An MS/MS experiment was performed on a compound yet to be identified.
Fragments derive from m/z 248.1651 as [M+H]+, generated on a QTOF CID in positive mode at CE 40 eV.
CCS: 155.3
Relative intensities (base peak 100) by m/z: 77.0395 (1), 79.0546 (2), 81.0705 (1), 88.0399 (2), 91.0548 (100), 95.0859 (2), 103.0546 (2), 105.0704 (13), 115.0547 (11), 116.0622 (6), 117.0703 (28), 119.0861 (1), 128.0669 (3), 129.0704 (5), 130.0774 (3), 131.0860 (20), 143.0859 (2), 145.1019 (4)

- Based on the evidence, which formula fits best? C15H21NO2
- In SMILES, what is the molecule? C(CC)(c1ccccc1)C1CCCN1CC(=O)O
